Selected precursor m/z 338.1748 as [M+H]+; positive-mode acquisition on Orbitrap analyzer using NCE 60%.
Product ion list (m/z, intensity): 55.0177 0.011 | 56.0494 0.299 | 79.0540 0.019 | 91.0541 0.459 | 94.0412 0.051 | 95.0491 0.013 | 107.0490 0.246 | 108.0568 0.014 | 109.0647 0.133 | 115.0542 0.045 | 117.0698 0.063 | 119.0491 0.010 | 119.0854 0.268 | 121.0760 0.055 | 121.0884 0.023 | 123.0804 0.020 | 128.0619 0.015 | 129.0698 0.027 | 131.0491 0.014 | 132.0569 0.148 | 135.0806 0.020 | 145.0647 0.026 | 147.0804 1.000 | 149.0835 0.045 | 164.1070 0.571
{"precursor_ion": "C21H24NO3+", "diagnostic_ions": "91.0541 = benzyl/tropylium", "formula": "C21H23NO3", "rdbe": "11", "smiles": "COc1cccc(C2(NC(=O)C3CCCc4c(O)cccc43)CC2)c1"}
